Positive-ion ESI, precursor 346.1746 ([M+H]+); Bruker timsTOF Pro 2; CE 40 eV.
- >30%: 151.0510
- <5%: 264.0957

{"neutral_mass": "345.1664", "candidate_formulas": "C11H28N3O7P (+2.4 ppm), C16H22F3N3O2 (+2.6 ppm), C18H29ClFNS (-5.8 ppm), C13H23N5O6 (+7.2 ppm), C22H20FN3 (+9.3 ppm); 47 CHNOPSFCl formulas within 10 ppm", "formula": "C16H22F3N3O2", "fragments": "151.0510 C7H7N2O2+", "smiles": "C1CCCC(N(CCC(F)(F)F)C(=O)c2cc3n(n2)CCCO3)C1"}
